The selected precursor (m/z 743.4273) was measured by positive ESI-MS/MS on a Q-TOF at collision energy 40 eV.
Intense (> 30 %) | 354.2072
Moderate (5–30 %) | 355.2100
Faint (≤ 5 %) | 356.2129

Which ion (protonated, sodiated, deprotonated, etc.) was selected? [2M+H]+. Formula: C22H29NO4. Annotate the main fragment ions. 354.2072 C22H28NO3+. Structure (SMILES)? COC(=O)c1ccc(CCNC(=O)CC23CC4CC(CC(O)(C4)C2)C3)cc1. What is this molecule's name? methyl 4-{2-[2-(3-hydroxyadamantan-1-yl)acetamido]ethyl}benzoate.
